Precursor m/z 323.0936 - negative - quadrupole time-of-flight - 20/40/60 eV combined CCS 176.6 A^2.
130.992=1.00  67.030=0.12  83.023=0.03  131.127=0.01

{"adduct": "[M-H]-", "neutral_mass": "324.1005", "candidate_formulas": "C12H22ClN2O4P (+0.9 ppm), C12H16N6O3S (+1.3 ppm), C8H20F3N4O2PS (+3.7 ppm); 68 CHNOPSFCl formulas within 10 ppm", "formula": "C12H16N6O3S", "smiles": "Cn1nccc1N1CCCC(NS(=O)(=O)c2c[nH]cn2)C1=O", "name": "N-[1-(1-methyl-1H-pyrazol-5-yl)-2-oxopiperidin-3-yl]-1H-imidazole-4-sulfonamide"}
